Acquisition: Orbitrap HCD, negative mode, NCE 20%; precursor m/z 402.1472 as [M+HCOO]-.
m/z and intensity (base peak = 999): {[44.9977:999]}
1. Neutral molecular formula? C19H20FN3O3
2. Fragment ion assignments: 44.9977 CHO2-
3. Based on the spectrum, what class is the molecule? Organoheterocyclic compounds > Quinolines and derivatives > Quinoline carboxylic acids
4. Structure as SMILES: CN1CC2CC1CN2c1cc2c(cc1F)c(=O)c(C(=O)O)cn2C1CC1
5. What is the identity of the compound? Danofloxacin
